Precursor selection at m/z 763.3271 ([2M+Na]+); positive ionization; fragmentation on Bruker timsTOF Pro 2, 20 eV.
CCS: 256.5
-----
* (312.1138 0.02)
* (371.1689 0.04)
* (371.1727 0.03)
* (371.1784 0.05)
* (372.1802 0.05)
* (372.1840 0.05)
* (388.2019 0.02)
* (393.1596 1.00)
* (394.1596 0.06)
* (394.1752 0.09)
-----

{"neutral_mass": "370.1693", "formula": "C21H23FN2O3"}
